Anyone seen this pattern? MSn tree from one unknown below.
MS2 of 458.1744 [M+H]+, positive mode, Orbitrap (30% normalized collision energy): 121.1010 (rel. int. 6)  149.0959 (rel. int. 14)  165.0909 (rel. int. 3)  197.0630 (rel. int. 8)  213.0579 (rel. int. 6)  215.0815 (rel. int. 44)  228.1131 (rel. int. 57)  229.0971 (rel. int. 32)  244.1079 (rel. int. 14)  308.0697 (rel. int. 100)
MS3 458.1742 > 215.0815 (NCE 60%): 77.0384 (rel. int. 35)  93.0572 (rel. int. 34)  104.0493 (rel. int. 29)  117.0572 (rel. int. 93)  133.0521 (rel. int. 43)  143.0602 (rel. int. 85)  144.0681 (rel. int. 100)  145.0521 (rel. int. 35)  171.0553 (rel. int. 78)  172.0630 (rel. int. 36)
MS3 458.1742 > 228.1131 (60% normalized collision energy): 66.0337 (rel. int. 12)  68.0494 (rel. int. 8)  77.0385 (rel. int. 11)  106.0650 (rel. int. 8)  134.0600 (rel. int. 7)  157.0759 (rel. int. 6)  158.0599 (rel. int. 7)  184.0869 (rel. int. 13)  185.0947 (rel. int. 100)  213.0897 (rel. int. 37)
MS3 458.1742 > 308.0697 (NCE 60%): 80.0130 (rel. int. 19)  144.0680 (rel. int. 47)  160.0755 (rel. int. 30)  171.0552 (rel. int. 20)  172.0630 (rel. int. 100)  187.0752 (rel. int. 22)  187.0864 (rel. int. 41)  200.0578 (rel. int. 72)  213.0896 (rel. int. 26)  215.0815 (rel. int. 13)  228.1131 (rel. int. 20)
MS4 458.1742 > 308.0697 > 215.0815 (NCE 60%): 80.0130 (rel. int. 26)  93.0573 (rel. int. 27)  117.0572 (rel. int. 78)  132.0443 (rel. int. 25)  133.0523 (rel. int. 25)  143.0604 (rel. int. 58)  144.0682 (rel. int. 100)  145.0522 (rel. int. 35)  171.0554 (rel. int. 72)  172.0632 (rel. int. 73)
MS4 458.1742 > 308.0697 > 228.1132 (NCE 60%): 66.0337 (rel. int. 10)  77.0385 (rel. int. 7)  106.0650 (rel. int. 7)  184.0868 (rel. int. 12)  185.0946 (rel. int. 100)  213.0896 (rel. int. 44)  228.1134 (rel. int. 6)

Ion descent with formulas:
C23H28N3O5S+ -(C11H17NO3S)-> C12H11N2O2+
C23H28N3O5S+ -(C10H14O4S)-> C13H14N3O+
C23H28N3O5S+ -(C10H14O)-> C13H14N3O4S+ -(CH3NO2S)-> C12H11N2O2+
C23H28N3O5S+ -(C10H14O)-> C13H14N3O4S+ -(O3S)-> C13H14N3O+
Formula: C23H27N3O5S
Smiles: COc1ccc(-c2ccc(=O)n(CCNS(=O)(=O)c3cc(C)c(OC)c(C)c3C)n2)cc1
